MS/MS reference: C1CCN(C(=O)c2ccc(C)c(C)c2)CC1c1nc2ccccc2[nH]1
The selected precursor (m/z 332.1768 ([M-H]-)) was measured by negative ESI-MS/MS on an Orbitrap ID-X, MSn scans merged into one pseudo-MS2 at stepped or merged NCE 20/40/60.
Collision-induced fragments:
117.0458:7
130.0536:27
131.0614:45
141.0458:3
143.0613:26
156.0691:12
170.0720:2
171.0924:54
198.1033:2
200.1189:100
332.1766:55
